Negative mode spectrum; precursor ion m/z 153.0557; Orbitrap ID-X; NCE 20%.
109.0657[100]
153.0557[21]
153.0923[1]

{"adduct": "[M-H]-", "neutral_mass": "154.0630", "formula": "C8H10O3", "fragments": "109.0657 C7H9O-", "class": "Pyranones and derivatives", "smiles": "Cc1c(C)oc(=O)c(C)c1O"}
